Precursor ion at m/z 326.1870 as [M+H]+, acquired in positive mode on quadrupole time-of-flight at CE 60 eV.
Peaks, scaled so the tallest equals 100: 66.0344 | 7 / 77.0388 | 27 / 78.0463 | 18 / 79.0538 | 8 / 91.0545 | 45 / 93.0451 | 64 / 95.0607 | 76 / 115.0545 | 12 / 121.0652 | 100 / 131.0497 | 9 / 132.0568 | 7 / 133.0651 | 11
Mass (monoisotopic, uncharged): 325.1790. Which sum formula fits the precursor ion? C19H24N3O2+. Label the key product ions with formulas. 133.0651 C9H9O+, 121.0652 C8H9O+, 115.0545 C9H7+, 95.0607 C5H7N2+, 93.0451 C5H5N2+, 91.0545 C7H7+, 78.0463 C6H6+, 77.0388 C6H5+. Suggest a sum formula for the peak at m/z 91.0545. C7H7+. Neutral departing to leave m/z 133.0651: C10H15N3O. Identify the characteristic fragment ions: 91.0545 = benzyl/tropylium, 77.0388 = phenyl. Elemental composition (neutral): C19H23N3O2. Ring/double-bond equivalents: 10. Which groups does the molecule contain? amide, methoxy, benzene ring, pyrimidine. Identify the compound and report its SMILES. C1CCC(c2ccc(OC)cc2)N(C(=O)c2ccnc(C)n2)CC1.
